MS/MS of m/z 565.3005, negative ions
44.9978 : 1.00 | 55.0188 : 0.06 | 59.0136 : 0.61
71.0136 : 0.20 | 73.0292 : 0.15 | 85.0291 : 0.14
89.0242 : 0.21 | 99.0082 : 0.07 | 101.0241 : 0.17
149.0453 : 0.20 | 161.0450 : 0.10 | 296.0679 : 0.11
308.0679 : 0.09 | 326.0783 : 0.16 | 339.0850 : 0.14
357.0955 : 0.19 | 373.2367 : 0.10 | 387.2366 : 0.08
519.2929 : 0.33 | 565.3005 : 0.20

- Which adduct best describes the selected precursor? [M+HCOO]-
- Identify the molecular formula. C29H44O8
- NEUTRAL_LOSSES: CH2O2 (formic acid from the adduct) to 519.2929
- Anyone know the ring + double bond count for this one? 8
- Likely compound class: Steroid lactones
- Pathway/superclass/class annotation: Terpenoids > Steroids
- Structure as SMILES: CC1OC(OC2CCC3(C)C(CCC4C3CCC3(C)C(C5=CC(=O)OC5)CCC43O)C2)C(O)C(O)C1O
- Compound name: Evomonoside
- Known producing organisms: Erysimum marshallii, Thevetia peruviana, Thevetia ahouai
- Which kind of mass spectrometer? Orbitrap ID-X, MSn scans merged into one pseudo-MS2
- CE: stepped or merged NCE 20/30/40/60
